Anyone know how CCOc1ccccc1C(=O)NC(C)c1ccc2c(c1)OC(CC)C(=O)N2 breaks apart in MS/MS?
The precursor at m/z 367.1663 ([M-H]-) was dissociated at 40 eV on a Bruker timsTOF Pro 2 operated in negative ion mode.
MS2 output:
{93.035, 4} C6H5O-,
{118.030, 8} C7H4NO-,
{133.054, 15} C8H7NO-,
{134.061, 63} C8H8NO-,
{136.040, 54} C7H6NO2-,
{144.046, 19} C9H6NO-,
{159.081, 2} C11H11O-,
{164.072, 2} C9H10NO2-,
{174.093, 51} C11H12NO-,
{202.088, 100} C12H12NO2-,
{219.113, 4} C12H15N2O2-,
{266.082, 6} C16H12NO3-,
{339.136, 12} C19H19N2O4-,
{367.168, 9} C21H23N2O4-
CCS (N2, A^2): 193.4
